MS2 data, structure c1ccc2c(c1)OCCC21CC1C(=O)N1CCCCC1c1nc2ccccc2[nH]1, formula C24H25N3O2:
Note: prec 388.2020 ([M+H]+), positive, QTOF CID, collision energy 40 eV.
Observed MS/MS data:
70.065 [24] = C4H8N+ | 84.081 [666] = C5H10N+ | 119.061 [865] = C7H7N2+ | 129.071 [21] = C10H9+ | 131.050 [37] = C9H7O+ | 131.086 [118] = C10H11+ | 133.077 [78] = C8H9N2+ | 141.070 [122] = C11H9+ | 144.057 [78] = C8H6N3+ | 145.064 [50] = C10H9O+ | 159.081 [318] = C11H11O+ | 169.065 [154] = C12H9O+ | 185.108 [135] = C12H13N2+ | 187.076 [999] = C12H11O2+ | 202.134 [133] = C12H16N3+
CCS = 195.0
